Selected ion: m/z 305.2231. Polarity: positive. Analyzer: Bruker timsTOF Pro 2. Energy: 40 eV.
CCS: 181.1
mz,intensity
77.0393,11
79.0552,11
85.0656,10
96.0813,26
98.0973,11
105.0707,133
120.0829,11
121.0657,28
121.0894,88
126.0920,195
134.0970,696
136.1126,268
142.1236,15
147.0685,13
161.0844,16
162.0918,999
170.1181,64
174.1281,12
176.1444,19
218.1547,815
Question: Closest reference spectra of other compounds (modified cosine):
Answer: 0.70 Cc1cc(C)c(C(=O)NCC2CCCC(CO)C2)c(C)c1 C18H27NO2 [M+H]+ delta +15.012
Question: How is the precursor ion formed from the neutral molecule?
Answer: [M+H]+
Question: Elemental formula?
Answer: C18H28N2O2
Question: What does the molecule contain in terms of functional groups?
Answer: amide; tertiary amine; benzene ring; morpholine
Question: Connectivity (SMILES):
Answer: Cc1cc(C)cc(N(C)C(=O)CCCCN2CCOCC2)c1
